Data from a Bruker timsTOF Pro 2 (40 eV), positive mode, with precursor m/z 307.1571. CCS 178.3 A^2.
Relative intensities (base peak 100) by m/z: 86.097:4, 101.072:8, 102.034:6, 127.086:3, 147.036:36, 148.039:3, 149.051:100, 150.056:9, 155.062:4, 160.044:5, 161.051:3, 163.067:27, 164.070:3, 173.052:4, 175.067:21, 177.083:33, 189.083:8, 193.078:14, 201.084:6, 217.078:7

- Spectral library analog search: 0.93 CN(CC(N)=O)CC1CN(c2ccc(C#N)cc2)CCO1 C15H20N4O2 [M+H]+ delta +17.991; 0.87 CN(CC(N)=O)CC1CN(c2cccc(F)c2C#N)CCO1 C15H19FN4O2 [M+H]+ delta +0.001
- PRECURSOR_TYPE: [M+H]+
- What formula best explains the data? C15H19FN4O2
- Mass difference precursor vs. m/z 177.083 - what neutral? C5H10N2O2
- Groups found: amide; tertiary amine; aniline nitrogen; nitrile; benzene ring; morpholine; aryl fluoride
- Annotation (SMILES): c1(N2CCOC(CN(C)CC(N)=O)C2)ccc(C#N)cc1F
